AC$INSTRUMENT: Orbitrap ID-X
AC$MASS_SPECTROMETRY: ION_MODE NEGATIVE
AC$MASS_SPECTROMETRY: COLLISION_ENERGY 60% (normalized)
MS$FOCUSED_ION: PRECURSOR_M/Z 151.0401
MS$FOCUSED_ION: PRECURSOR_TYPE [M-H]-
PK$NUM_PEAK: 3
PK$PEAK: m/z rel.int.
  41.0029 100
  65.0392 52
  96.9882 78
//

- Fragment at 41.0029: C2HO-
- Formula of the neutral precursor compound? C8H8O3
- What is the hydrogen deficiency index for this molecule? 5
- From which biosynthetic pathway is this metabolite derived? Shikimates and Phenylpropanoids > Phenylpropanoids (C6-C3)
- What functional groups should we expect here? carboxylic acid; alcohol; benzene ring
- 2D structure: O=C(O)C(O)c1ccccc1
- Name: mandelic acid
